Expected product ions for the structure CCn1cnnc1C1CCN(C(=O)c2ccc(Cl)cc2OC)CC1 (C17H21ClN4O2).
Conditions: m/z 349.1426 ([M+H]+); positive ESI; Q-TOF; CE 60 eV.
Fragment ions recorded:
**ABUNDANT, >30%** 111.0004 [C6H4Cl+] / 125.9874 / 169.0056 [C8H6ClO2+]
**LESS ABUNDANT, 5-30%** 77.0397 [C6H5+] / 113.0163 [C6H6Cl+] / 153.9825
**LOW ABUNDANCE, <5%** 75.0244 [C6H3+] / 97.9927 [C5H3Cl+] / 141.0109 [C7H6ClO+]
